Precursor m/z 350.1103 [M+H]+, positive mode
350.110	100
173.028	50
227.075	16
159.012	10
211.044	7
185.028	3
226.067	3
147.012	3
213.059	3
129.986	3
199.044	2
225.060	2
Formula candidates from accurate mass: C14H21ClFN3O2S (+0.9 ppm), C15H19F3NO3P (-7.0 ppm), C11H25ClFN3O2S2 (-8.7 ppm), C18H15N5OS (+9.4 ppm); 86 CHNOPSFCl formulas within 10 ppm. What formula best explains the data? C14H21ClFN3O2S. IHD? 5. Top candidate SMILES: CC(C)S(=O)(=O)NCC1CCCN(c2ncc(Cl)cc2F)C1. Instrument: Bruker timsTOF Pro 2. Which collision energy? stepped 20/40/60 eV. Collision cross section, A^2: 173.7.
